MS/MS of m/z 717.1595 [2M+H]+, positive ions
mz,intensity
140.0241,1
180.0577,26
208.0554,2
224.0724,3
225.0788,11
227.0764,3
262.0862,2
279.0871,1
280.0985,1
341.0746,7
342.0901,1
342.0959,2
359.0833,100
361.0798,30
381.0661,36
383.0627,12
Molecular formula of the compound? C15H19ClN2O4S. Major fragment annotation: 225.0788 C11H14ClN2O+; 180.0577 C10H11ClN+. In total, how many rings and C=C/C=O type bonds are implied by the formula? 7. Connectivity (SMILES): CC(C(=O)NC1CCCN(c2ccccc2Cl)C1=O)S(C)(=O)=O. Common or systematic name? N-[1-(2-chlorophenyl)-2-oxopiperidin-3-yl]-2-methanesulfonylpropanamide. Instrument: Bruker timsTOF Pro 2. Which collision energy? 20/40/60 eV combined. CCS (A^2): 239.9.
